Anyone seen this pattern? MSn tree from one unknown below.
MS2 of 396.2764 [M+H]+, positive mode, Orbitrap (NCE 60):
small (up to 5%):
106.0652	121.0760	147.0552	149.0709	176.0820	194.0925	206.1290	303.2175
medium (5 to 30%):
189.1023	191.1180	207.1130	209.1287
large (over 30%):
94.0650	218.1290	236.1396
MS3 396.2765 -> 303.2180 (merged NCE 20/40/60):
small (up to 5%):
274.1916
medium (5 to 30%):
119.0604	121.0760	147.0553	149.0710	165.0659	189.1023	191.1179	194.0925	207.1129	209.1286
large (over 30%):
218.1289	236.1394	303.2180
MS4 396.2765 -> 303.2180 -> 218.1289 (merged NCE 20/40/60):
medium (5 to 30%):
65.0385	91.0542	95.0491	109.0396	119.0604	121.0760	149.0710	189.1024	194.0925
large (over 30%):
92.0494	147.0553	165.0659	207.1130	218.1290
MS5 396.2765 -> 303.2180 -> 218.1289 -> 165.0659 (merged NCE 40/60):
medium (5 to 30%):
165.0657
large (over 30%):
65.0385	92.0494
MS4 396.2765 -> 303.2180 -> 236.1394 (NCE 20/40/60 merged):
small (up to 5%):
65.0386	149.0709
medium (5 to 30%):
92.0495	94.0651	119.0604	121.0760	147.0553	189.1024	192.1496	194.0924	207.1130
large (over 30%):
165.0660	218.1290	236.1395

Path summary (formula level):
C23H34N5O+ -(C6H7N)-> C17H27N4O+ -(C5H11N)-> C12H16N3O+
1. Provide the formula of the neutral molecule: C23H33N5O
2. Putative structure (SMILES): CCCn1nc(C(=O)N2CCCCC2)c2c1CCC(NCCc1ccncc1)C2
